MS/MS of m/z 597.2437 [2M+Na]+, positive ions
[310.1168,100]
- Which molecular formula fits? C15H17N3O3
- Fragment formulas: 310.1168 C15H17N3NaO3+
- Instrument: Bruker timsTOF Pro 2
- Collision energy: 20/40/60 eV combined
- Collision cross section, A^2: 227.7
